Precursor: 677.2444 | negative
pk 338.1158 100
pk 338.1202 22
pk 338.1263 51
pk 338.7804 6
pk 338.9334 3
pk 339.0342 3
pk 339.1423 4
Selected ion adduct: [2M-H]-. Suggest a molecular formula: C15H21N3O4S. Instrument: Bruker timsTOF Pro 2. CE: 20 eV. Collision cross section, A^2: 250.3.
